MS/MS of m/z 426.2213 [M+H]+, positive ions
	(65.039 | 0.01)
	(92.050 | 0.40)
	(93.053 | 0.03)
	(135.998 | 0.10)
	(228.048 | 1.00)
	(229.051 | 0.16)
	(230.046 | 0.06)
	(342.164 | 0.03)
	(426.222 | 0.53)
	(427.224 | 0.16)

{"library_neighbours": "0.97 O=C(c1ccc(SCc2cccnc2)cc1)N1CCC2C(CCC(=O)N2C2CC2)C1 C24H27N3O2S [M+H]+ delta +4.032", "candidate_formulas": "C24H31N3O2S (+0.8 ppm), C21H32FN3O3S (-1.9 ppm), C26H32ClNO2 (+4.4 ppm), C12H28F5N9S (+7.5 ppm); 92 CHNOPSFCl formulas within 10 ppm", "formula": "C24H31N3O2S", "fragments": "228.048 C13H10NOS+; 92.050 C6H6N+", "smiles": "CC1CN(C(=O)C(C)(C)C)CC(C)N1C(=O)c1ccc(SCc2cccnc2)cc1", "instrument": "Bruker timsTOF Pro 2", "collision_energy": "20/40/60 eV combined", "ccs": "193.2"}
